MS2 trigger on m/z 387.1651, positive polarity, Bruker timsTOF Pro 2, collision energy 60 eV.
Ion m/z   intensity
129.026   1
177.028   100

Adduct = [M+H]+
Candidate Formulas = C17H21F3N4O3 (+3.2 ppm), C13H28Cl2N6O3 (-5.6 ppm), C14H28ClFN4O3S (+6.1 ppm), C25H23ClN2 (+7.4 ppm), C13H24F2N4O7 (-9.0 ppm); 103 CHNOPSFCl formulas within 10 ppm
Formula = C17H21F3N4O3
Precursor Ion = C17H22F3N4O3+
Smiles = N1(C(=O)c2cc(C(F)(F)F)nn2C)C(C(=O)N2CCCC2)CC2OCCC21
